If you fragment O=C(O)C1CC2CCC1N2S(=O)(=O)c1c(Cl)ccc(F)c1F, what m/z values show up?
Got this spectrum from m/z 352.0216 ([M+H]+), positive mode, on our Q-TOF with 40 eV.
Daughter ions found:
intense [over 30%]: 94.066 95.073 [C6H9N+] 123.068 [C7H9NO+] 146.982 [C6H2ClF2+] 174.987 210.943 [C6H2ClF2O2S+]
moderate [5 to 30%]: 67.042 [C4H5N+] 68.052 77.040 80.050 [C5H6N+] 81.056 [C5H7N+] 81.070 [C6H9+] 82.030 138.056 226.025 277.984 [C13H6ClFNOS+]
faint [up to 5%]: 79.054 [C6H7+] 122.062
CCS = 162.0
